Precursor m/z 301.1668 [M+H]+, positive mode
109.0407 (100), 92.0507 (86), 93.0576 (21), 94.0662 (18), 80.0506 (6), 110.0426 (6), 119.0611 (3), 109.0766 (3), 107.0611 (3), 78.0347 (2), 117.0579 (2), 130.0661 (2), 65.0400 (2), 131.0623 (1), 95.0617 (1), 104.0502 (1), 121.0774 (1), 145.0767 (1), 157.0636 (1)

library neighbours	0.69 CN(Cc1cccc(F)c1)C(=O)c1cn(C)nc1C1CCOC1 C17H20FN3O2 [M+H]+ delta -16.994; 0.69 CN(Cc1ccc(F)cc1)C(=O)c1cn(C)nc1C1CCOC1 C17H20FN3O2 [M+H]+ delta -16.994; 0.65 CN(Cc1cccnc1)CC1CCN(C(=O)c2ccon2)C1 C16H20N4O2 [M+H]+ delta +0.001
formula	C16H20N4O2
fragments	109.0407 C5H5N2O+, 94.0662 C6H8N+, 92.0507 C6H6N+, 80.0506 C5H6N+
smiles	Cc1cc(C(=O)N(Cc2cccnc2)CC2CCCO2)[nH]n1
instrument	Bruker timsTOF Pro 2
collision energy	60 eV
ccs	174.7
